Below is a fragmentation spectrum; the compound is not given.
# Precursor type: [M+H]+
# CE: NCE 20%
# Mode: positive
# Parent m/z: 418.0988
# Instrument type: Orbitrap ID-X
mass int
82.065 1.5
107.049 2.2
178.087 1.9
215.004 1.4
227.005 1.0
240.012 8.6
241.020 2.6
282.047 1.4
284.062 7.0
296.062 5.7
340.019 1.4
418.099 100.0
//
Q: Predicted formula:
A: C20H20ClN3O3S
Q: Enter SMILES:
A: COc1ccc(Cl)c2sc(N3CCN(C(=O)COc4ccccc4)CC3)nc12
